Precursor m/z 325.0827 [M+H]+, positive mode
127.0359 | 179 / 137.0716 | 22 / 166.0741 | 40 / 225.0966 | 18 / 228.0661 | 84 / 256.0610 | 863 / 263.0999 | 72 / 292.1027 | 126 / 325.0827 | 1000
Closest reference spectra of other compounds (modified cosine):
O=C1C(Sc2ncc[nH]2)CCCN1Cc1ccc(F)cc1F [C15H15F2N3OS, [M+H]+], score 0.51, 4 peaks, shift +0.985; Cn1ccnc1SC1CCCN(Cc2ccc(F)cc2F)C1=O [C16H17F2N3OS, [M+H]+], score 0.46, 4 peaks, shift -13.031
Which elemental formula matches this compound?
C15H14F2N2O2S
Annotate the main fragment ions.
256.0610 C12H12F2NOS+, 228.0661 C11H12F2NS+, 127.0359 C7H5F2+
Single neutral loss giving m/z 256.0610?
C3H3NO
SMILES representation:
O=C1C(Sc2ncco2)CCCN1Cc1ccc(F)cc1F
Compound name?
1-[(2,4-difluorophenyl)methyl]-3-(1,3-oxazol-2-ylsulfanyl)piperidin-2-one
Which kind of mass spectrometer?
Bruker timsTOF Pro 2
CE:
20 eV
